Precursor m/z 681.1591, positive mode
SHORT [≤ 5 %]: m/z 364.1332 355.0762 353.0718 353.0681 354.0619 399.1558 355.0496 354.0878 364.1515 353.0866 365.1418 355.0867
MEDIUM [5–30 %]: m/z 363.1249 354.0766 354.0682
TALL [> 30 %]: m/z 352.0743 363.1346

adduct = [2M+Na]+
neutral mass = 329.0834
formula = C16H15N3O3S
instrument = Bruker timsTOF Pro 2
collision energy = 20 eV
ccs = 245.2
